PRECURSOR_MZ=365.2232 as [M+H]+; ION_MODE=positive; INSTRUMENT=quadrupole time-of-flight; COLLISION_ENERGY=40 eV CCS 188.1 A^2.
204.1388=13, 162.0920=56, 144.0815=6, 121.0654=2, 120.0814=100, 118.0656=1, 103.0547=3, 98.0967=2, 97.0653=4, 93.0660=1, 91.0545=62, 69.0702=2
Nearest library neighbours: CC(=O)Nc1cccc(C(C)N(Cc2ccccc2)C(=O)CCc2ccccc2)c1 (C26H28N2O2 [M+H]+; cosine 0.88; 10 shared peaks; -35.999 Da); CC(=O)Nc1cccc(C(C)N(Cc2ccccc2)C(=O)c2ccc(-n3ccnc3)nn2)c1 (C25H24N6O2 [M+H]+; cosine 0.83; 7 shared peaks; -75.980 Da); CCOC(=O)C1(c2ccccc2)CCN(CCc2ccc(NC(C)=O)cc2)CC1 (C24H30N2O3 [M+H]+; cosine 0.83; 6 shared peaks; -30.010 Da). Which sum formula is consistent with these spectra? C23H28N2O2. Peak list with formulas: 204.1388 C13H18NO+, 162.0920 C10H12NO+, 144.0815 C10H10N+, 120.0814 C8H10N+, 97.0653 C6H9O+, 91.0545 C7H7+. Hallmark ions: 91.0545 = benzyl/tropylium. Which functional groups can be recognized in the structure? amide, benzene ring. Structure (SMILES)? C(C)(=O)Nc1cccc(C(C)N(Cc2ccccc2)C(=O)C2CCCC2)c1. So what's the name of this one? N-benzyl-N-[1-(3-acetamidophenyl)ethyl]cyclopentanecarboxamide.
